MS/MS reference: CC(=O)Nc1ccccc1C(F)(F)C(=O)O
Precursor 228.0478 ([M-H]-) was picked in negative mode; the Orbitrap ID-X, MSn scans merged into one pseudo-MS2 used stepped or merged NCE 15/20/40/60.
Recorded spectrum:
m/z & Relative intensity & Annotation \\
40.0190 & 15 & C2H2N- \\
102.0347 & 3 & C7H4N- \\
116.0503 & 57 & C8H6N- \\
144.0451 & 100 & C9H6NO- \\
184.0574 & 48 & C9H8F2NO- \\
228.0471 & 9 & C10H8F2NO3- \\
